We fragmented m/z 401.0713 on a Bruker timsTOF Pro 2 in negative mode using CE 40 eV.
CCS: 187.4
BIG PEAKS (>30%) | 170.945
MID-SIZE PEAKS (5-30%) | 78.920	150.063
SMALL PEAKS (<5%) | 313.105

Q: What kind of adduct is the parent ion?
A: [M+HCOO]-
Q: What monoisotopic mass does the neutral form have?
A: 356.0736
Q: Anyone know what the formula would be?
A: C15H21BrN2O3
Q: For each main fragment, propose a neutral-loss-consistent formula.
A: 170.945 C6H4BrO-, 78.920 Br-
Q: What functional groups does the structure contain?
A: amide; alcohol; secondary amine; benzene ring; piperidine; aryl bromide
Q: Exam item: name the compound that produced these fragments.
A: N-[3-(2-bromophenoxy)-2-hydroxypropyl]piperidine-4-carboxamide
Q: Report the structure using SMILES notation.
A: O=C(NCC(O)COc1ccccc1Br)C1CCNCC1
